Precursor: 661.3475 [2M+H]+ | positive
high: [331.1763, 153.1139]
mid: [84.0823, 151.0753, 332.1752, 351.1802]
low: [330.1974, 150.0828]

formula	C17H22N4O3
precursor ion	C34H45N8O6+
diagnostic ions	84.0823 = tetrahydropyridinium (piperidine type)
name	2-(3,4-dimethoxyphenyl)-1-[2-(1H-1,2,4-triazol-3-yl)piperidin-1-yl]ethan-1-one
smiles	COc1ccc(CC(=O)N2CCCCC2c2nc[nH]n2)cc1OC
instrument	Bruker timsTOF Pro 2
collision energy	20/40/60 eV combined
ccs	245.1
